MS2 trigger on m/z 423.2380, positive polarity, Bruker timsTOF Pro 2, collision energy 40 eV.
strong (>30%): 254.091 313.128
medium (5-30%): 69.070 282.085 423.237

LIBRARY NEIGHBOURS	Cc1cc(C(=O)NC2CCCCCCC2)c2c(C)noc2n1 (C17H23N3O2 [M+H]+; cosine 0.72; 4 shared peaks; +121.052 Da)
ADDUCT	[M+H]+
CANDIDATE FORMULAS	C18H35ClN4O5 (+2.7 ppm), C22H29F3N4O (+3.3 ppm), C22H37F3S2 (+4.4 ppm), C12H33ClF2N10S (+9.5 ppm), C22H34F4OS (+9.6 ppm); 84 CHNOPSFCl formulas within 10 ppm
FORMULA	C22H29F3N4O
PRECURSOR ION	C22H30F3N4O+
SMILES	Cc1nn(-c2ccc(C(F)(F)F)cn2)c(C)c1CC(=O)N(C)C1CCCCCCC1
